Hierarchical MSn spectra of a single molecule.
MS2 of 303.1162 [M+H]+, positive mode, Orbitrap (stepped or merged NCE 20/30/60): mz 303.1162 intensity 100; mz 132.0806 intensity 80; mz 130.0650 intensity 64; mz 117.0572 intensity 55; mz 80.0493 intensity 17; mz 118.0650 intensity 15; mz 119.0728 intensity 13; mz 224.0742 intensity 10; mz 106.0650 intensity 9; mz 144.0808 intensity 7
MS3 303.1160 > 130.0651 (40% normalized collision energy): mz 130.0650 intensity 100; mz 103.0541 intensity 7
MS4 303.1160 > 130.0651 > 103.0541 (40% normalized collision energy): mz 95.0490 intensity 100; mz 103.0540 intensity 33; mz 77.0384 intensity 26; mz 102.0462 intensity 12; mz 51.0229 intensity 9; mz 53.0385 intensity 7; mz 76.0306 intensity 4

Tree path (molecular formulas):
C16H19N2O2S+ -(C7H11NO2S)-> C9H8N+ -(CHN)-> C8H7+
FORMULA	C16H18N2O2S
SMILES	c1ccc(N2CCCC2c2cccnc2)c(S(C)(=O)=O)c1
